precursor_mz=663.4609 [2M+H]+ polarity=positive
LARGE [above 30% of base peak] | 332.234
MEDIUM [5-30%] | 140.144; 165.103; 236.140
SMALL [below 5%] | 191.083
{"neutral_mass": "331.2260", "formula": "C19H29N3O2", "fragments": "332.234 C19H30N3O2+, 165.103 C9H13N2O+, 140.144 C9H18N+", "groups": "amide, tertiary amine, benzene ring", "smiles": "CCNC(=O)c1cccc(NC(=O)CN(C)C2CCC(C)CC2)c1", "instrument": "Bruker timsTOF Pro 2", "collision_energy": "20/40/60 eV combined", "ccs": "268.6"}
